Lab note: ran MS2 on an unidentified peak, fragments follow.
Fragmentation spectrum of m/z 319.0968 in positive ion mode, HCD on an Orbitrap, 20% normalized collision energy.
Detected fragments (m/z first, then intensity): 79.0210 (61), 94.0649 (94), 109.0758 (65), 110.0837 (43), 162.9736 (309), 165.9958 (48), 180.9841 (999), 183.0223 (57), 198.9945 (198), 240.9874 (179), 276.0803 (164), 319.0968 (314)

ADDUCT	[M+H]+
FORMULA	C13H14N6O2S
GROUPS	nitrile, sulfonamide, benzene ring
NAME	4-cyano-N-{5H,6H,7H,8H,9H-[1,2,3,4]tetrazolo[1,5-a]azepin-7-yl}benzene-1-sulfonamide
SMILES	N#Cc1ccc(S(=O)(=O)NC2CCc3nnnn3CC2)cc1
